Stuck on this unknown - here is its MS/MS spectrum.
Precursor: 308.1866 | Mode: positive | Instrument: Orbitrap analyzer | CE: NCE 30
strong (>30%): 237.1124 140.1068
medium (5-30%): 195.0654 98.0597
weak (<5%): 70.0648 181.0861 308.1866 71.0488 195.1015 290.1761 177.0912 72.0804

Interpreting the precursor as [M+H]+ gives M = 308.1866 - 1.0073, i.e. 307.1793 Da.
5 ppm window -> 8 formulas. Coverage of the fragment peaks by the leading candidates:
C14H26FNO5 -0.6 ppm, 39%
C10H25N7O2S +0.9 ppm, 39%
C17H25NO4 +3.1 ppm, 99%
C15H27F2NOS +3.8 ppm, 98%
C15H22FN5O -4.9 ppm, 38%
Fragment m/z 177.0912 (C11H13O2+) is derivable from C17H25NO4 only; C15H27F2NOS lacks the atoms for it.
Selected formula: C17H25NO4 (error +3.1 ppm, RDBE 6).
Peak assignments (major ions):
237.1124 C13H17O4+, loss of pyrrolidine (C4H9N)
195.0654 C10H11O4+, loss of C7H15N
140.1068 C8H14NO+, loss of C9H12O3
98.0597 C5H8NO+, loss of C12H18O3
70.0648 C4H8N+, loss of C13H18O4; pyrrolinium (proline/pyrrolidine immonium)
Bond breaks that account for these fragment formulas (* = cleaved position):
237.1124 *CCCC(=O)c1c(OC)cc(OC)cc1OC
195.0654 *C(=O)c1c(OC)cc(OC)cc1OC
140.1068 *C(=O)CCCN1CCCC1
70.0648 *N1CCCC1
Result: Buflomedil | C17H25NO4 | COc1cc(OC)c(C(=O)CCCN2CCCC2)c(OC)c1
